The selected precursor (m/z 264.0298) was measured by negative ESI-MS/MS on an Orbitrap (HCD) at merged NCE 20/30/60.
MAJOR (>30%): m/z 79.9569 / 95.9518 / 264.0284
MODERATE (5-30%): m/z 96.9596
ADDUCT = [M-H]-
FORMULA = C7H11N3O6S
FRAGMENTS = 96.9596 HO4S-; 95.9518 O4S-; 79.9569 O3S-
SMILES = NC(=O)C1CCC2CN1C(=O)N2OS(=O)(=O)O
NAME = Avibactam
